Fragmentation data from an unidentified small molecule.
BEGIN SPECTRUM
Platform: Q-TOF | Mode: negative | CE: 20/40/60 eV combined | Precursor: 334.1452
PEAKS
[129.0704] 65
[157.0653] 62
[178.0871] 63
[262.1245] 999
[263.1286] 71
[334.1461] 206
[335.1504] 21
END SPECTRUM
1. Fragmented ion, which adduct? [M-H]-
2. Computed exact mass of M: 335.1521
3. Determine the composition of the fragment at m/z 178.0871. C10H12NO2-
4. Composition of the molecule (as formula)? C21H21NO3
5. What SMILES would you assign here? O=C(O)CCN(Cc1ccccc1)C(=O)C1C2Cc3ccccc3C21
6. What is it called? 3-(1-{1H,1aH,6H,6aH-cyclopropa[a]inden-1-yl}-N-benzylformamido)propanoic acid
